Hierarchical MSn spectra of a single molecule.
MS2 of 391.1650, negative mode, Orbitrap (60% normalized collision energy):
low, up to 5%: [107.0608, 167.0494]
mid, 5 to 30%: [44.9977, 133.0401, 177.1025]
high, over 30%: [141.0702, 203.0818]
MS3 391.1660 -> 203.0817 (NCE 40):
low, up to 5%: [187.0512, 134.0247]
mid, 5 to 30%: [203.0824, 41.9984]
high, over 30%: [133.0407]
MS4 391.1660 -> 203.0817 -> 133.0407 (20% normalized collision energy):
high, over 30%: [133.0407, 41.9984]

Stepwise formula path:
C23H23N2O4- -(C12H12O2)-> C11H11N2O2- -(C4H6O)-> C7H5N2O-
Q: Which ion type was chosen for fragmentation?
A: [M+HCOO]-
Q: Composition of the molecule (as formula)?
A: C22H22N2O2
Q: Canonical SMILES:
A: CC(C)C(=O)Nc1cccc(NC(=O)Cc2cccc3ccccc23)c1
